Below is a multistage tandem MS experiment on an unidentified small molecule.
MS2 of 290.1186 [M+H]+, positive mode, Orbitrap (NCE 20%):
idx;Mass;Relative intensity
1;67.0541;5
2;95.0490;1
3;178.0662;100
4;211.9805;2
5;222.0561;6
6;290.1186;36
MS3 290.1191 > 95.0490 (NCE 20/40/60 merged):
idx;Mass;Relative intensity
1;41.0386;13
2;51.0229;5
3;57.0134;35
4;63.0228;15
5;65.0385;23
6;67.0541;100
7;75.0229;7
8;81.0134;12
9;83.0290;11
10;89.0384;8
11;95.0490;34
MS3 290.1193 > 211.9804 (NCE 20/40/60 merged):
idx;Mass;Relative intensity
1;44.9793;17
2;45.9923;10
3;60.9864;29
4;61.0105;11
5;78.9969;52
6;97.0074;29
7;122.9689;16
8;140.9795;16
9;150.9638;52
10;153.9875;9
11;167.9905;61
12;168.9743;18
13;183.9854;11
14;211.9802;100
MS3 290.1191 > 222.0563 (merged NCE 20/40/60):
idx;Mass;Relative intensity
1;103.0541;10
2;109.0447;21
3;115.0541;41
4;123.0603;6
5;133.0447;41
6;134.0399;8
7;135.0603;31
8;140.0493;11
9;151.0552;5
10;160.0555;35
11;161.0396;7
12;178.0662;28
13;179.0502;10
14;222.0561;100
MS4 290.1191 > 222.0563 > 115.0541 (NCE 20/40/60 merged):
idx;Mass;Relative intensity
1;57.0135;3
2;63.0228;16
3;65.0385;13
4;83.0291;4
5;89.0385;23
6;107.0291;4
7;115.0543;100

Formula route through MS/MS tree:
C16H17FNO3+ -(C10H10FNO2)-> C6H7O+
C16H17FNO3+ -(C5H8)-> C11H9FNO3+ -(C2H2FNO3)-> C9H7+
{"formula": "C16H16FNO3", "smiles": "O=C(O)c1ccc(F)c2c1CN(C(=O)C1CC=CC1)CC2"}
